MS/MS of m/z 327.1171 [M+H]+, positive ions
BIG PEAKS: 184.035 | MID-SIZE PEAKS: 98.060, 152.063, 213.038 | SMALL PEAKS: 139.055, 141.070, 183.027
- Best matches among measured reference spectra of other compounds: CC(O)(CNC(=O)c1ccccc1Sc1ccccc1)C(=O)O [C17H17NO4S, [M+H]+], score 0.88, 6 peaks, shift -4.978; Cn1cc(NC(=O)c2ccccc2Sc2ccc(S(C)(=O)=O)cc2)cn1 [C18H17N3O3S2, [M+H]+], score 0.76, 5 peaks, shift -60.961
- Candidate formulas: C11H18N8S2 (+0.7 ppm), C18H18N2O2S (+2.8 ppm), C10H17ClF2N6O2 (+8.8 ppm), C9H17F2N6O3P (+9.3 ppm); 64 CHNOPSFCl formulas within 10 ppm
- Provide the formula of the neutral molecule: C18H18N2O2S
- Interpreted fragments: 213.038 C13H9OS+, 184.035 C12H8S+, 183.027 C12H7S+, 98.060 C5H8NO+
- Report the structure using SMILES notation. CN1CC(NC(=O)c2ccccc2Sc2ccccc2)CC1=O
- Identify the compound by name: N-(1-methyl-5-oxopyrrolidin-3-yl)-2-(phenylsulfanyl)benzamide
- Which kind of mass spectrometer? Bruker timsTOF Pro 2
- Energy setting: 60 eV
- CCS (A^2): 172.0
